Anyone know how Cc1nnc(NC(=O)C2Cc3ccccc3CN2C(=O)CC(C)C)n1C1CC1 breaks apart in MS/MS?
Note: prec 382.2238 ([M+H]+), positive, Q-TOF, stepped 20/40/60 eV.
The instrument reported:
'244.1336' '417' "C15H18NO2+", '216.1385' '165' "C14H18NO+", '139.0981' '157' "C6H11N4+", '132.0813' '999' "C9H10N+", '130.0654' '135' "C9H8N+", '117.0627' '30', '115.0545' '27' "C9H7+"
